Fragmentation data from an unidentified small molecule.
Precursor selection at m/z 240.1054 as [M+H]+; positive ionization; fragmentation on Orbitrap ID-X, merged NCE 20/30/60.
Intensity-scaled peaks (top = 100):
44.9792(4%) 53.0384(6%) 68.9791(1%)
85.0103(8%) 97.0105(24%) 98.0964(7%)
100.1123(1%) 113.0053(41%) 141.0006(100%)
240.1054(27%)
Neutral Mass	239.0980
Formula	C12H17NO2S
Groups	carboxylic acid; tertiary amine; piperidine; thiophene
Smiles	C(=O)(O)c1ccc(CN2CCCCC2C)s1
Name	5-[(2-methylpiperidin-1-yl)methyl]thiophene-2-carboxylic acid
